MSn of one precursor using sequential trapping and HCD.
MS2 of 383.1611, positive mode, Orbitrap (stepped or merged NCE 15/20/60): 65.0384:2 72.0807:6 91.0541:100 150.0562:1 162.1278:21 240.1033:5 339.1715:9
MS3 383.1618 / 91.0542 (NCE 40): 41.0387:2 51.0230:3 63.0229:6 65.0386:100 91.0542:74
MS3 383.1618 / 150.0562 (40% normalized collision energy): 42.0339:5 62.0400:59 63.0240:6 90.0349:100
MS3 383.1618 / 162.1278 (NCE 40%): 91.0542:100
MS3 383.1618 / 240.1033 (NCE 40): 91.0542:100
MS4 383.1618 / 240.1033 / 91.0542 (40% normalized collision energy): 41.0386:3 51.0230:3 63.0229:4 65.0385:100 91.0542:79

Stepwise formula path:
C18H24FN2O6+, minus C11H17FN2O6 gives C7H7+
C18H24FN2O6+, minus C13H15NO3 gives C5H9FNO3+
C18H24FN2O6+, minus C7H8FNO6 gives C11H16N+
Ion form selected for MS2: [M+H]+
Candidate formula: C18H23FN2O6
Please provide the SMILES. O=C(NC(CC(=O)O)C(=O)CF)C(NC(=O)OCc1ccccc1)C(C)C
